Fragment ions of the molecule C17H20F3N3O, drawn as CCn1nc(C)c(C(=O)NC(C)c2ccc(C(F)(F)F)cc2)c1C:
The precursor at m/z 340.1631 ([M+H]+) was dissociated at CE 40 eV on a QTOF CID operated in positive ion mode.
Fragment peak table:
tall, 30-100%: 97.0764 125.1079 151.0871 153.0514 173.0577
medium, 5-30%: 122.0481 123.0559 133.0453 140.0822 168.1134 340.1633
short, 0-5%: 95.0611 124.0997 139.0738 312.1312
CCS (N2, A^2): 185.9
